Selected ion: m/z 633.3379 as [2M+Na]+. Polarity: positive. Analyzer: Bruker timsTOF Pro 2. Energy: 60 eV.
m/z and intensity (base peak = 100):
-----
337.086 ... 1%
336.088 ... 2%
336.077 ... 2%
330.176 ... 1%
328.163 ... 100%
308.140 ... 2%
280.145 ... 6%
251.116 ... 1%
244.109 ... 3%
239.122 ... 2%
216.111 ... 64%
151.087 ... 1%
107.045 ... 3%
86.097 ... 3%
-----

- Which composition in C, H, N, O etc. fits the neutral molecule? C16H23N3O3
- What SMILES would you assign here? O=C(N1CCCC(c2noc(C3CC3)n2)C1)C1(O)CCCC1
